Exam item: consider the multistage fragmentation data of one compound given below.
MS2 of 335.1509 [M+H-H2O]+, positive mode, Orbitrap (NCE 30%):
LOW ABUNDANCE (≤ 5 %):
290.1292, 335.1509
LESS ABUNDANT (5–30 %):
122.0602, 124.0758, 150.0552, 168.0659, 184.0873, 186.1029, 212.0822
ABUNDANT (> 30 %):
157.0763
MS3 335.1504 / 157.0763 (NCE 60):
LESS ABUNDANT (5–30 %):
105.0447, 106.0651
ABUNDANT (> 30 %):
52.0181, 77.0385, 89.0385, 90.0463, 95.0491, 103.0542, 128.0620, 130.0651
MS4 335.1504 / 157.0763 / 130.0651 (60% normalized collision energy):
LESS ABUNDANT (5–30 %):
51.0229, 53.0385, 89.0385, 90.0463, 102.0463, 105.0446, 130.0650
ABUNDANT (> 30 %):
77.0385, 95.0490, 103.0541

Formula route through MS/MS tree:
C19H19N4O2+, minus C9H10N2O2 gives C10H9N2+, minus CHN gives C9H8N+
formula	C19H20N4O3
smiles	O=C(NCC(O)c1ccc(-n2cccn2)cc1)c1noc2c1CCCC2
